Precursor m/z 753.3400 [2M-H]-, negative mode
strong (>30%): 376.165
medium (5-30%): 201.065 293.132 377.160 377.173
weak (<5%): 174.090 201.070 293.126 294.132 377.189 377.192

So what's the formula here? C22H23N3O3. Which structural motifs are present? amide; lactam; benzene ring. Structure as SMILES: C(=O)(NC1CC1)c1cccc(NC(=O)c2cccc(CN3CCCC3=O)c2)c1. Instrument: Bruker timsTOF Pro 2. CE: 60 eV. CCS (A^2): 268.4.
